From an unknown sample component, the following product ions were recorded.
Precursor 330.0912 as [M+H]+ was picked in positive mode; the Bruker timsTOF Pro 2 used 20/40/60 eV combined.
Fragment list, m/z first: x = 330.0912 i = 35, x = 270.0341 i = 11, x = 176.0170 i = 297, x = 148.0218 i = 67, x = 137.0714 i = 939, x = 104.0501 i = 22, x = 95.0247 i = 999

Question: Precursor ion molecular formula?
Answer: C16H16N3O3S+
Question: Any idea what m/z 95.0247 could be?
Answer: C4H3N2O+
Question: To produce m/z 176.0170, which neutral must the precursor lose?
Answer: C7H10N2O2
Question: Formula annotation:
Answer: C16H15N3O3S
Question: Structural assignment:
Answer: CC(C)n1ccc(C(=O)Nc2ccc3sc(C(=O)O)cc3c2)n1
